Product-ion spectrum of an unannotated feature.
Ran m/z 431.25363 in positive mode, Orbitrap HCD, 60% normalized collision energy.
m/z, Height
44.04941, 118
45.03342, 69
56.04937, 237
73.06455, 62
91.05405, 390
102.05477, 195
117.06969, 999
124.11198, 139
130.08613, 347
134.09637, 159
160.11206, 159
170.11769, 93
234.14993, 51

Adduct [M+H]+ -> M = 431.25363 - 1.0073 = 430.2464 Da
Got 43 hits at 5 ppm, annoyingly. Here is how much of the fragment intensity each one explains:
C24H34N2O5 -1.0 ppm, 100%
C19H35ClN6O3 +1.0 ppm, 100%
C18H35N6O4P +1.4 ppm, 100%
Parsimony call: C24H34N2O5 (-1.0 ppm, RDBE 9) beats C19H35ClN6O3, which covers the fragments equally but needs more heteroatom kinds.
What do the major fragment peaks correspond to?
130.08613 C6H12NO2+, loss of C18H23NO3
117.06969 C9H9+, loss of C15H26N2O5
102.05477 C4H8NO2+, loss of C20H27NO3
91.05405 C7H7+, loss of C17H28N2O5; benzyl/tropylium
56.04937 C3H6N+, loss of C21H29NO5
Cleaved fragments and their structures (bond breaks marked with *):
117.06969 *C(*)CCc1ccccc1
102.05477 *NC(*)C(=O)OCC
91.05405 *Cc1ccccc1
Spectrum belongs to trandolapril (C24H34N2O5); structure given as CCOC(=O)C(CCc1ccccc1)NC(C)C(=O)N1C(C(=O)O)CC2CCCCC21.
The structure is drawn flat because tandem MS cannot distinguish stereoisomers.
